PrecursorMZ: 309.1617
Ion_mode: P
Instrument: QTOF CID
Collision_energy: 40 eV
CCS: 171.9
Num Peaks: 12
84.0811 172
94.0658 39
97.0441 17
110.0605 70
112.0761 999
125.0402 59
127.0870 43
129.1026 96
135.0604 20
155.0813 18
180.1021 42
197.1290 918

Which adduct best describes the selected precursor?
[M+H]+
State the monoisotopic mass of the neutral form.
308.1536
Annotated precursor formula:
C16H22FN2O3+
Main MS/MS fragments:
129.1026 C6H13N2O+, 112.0761 C6H10NO+, 84.0811 C5H10N+
What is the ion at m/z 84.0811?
C5H10N+
Which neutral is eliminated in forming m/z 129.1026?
C10H9FO2
Diagnostic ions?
84.0811 = tetrahydropyridinium (piperidine type)
Which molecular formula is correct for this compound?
C16H21FN2O3
Total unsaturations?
7
Q: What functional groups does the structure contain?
amide; benzene ring; piperidine; aryl fluoride
Identify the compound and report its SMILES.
C(COc1ccc(F)cc1)CC(=O)N1CCC(C(N)=O)CC1
